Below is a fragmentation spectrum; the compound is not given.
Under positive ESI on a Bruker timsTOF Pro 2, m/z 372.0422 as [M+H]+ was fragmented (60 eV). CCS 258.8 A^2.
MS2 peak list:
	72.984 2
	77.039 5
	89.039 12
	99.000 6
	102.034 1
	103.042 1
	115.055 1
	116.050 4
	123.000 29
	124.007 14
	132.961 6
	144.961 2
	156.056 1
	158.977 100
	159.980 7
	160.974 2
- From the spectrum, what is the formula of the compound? C17H11Cl2N5O
- What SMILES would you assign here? c12cnn(-c3ccccc3)c1nnn(Cc1cc(Cl)ccc1Cl)c2=O
